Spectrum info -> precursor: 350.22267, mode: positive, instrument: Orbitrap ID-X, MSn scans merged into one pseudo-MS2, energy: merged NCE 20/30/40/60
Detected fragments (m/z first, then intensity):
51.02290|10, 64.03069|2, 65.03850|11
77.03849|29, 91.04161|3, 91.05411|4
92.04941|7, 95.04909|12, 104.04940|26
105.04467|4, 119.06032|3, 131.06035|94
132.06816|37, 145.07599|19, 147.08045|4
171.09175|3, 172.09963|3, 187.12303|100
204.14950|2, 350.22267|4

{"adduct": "[M+H]+", "formula": "C22H27N3O", "precursor_ion": "C22H28N3O+", "fragments": "187.12303 C12H15N2+, 145.07599 C9H9N2+, 132.06816 C8H8N2+, 131.06035 C8H7N2+, 95.04909 C6H7O+, 77.03849 C6H5+, 65.03850 C5H5+, 51.02290 C4H3+", "smiles": "CC(C)CC(NC(=O)CCCc1ccccc1)c1nc2ccccc2[nH]1"}
